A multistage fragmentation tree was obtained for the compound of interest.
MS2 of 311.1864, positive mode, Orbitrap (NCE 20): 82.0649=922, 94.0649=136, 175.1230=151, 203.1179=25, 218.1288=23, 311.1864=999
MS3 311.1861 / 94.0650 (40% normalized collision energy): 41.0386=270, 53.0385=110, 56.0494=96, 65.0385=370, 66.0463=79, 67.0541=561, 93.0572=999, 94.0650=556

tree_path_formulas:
C18H23N4O+, minus C12H15N3O gives C6H8N+
{"adduct": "[M+H]+", "formula": "C18H22N4O", "smiles": "O=c1ccc(C2CC2)nn1C1CCN(Cc2cccnc2)CC1"}
